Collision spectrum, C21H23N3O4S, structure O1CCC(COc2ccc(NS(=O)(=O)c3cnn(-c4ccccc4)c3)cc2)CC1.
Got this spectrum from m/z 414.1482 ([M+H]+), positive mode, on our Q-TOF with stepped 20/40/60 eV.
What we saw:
peaks <- data.frame(mz = c(69.071, 79.055, 81.071, 99.081, 108.045, 109.053, 143.061, 144.069, 145.076, 191.028, 207.126, 209.039, 316.075, 414.149),
  relInt = c(44, 51, 168, 1000, 110, 136, 31, 96, 64, 88, 32, 75, 69, 795),
  annotation = c("C5H9+", "C6H7+", "C6H9+", "C6H11O+", "C6H6NO+", "C6H7NO+", "C9H7N2+", "C9H8N2+", "C9H9N2+", "C9H7N2OS+", "C12H17NO2+", NA, "C15H14N3O3S+", "C21H24N3O4S+"))
